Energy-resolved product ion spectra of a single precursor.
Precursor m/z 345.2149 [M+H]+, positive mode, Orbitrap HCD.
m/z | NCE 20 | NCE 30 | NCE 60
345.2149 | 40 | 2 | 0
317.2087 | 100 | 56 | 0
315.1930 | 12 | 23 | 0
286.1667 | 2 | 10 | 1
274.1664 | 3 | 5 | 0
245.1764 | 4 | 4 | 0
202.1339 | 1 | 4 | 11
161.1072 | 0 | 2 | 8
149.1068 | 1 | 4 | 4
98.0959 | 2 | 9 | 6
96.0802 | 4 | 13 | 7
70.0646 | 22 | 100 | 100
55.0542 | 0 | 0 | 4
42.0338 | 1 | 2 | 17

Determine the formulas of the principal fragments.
202.1339 C12H16N3+; 96.0802 C6H10N+; 70.0646 C4H8N+; 42.0338 C2H4N+
Composition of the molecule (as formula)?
C16H24N8O
Give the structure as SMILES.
c1(C2CCN(C)CC2)nc(C)n2c1CN(C(=O)Cn1cnnn1)CC2
